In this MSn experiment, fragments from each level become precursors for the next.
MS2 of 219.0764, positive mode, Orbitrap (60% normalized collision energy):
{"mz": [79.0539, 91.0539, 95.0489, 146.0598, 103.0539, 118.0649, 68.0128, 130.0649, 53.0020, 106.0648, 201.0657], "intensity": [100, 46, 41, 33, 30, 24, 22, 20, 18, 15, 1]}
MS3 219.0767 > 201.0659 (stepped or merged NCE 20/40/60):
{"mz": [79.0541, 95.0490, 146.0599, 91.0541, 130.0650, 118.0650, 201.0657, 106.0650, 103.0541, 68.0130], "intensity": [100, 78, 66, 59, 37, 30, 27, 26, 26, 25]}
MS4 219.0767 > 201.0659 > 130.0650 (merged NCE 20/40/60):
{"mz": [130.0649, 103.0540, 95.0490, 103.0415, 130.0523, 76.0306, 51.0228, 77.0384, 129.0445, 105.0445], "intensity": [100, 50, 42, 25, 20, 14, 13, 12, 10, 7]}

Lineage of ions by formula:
C11H11N2O3+ -(H2O)-> C11H9N2O2+
Precursor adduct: [M+H]+
What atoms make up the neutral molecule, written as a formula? C11H10N2O3
Identity: 1-(4-methylphenyl)-5-oxo-2,5-dihydro-1H-pyrazole-3-carboxylic acid
Assigned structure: Cc1ccc(-n2[nH]c(C(=O)O)cc2=O)cc1
